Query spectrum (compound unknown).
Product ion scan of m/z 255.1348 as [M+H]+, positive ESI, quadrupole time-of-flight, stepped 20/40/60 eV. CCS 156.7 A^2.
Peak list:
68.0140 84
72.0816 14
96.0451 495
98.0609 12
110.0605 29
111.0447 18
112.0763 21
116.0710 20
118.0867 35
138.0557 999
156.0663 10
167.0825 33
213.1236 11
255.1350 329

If [M+H]+ is correct, the neutral compound is 255.1348 - 1.0073 = 254.1275 Da.
We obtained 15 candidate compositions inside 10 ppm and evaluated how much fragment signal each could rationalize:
C9H19FN2O5 -1.1 ppm, 4%
C12H18N2O4 +3.4 ppm, 100%
C10H15FN6O -6.4 ppm, 37%
C7H19ClN6O2 +6.8 ppm, 7%
Anyone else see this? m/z 138.0557 fits C7H8NO2+ from C12H18N2O4 but nothing from C10H15FN6O.
Best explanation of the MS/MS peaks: C12H18N2O4 (+3.4 ppm, RDBE 5).
Diagnostic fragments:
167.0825 C8H11N2O2+, loss of C4H8O2
138.0557 C7H8NO2+, loss of C5H11NO2
118.0867 C5H12NO2+, loss of C7H7NO2
96.0451 C5H6NO+, loss of C7H13NO3
68.0140 C3H2NO+, loss of C9H17NO3
Bond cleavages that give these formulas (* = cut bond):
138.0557 *C(=O)c1c(CC)noc1C
118.0867 *N(CCC)CC(=O)O
Spectrum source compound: CCCN(CC(=O)O)C(=O)c1c(CC)noc1C, C12H18N2O4.
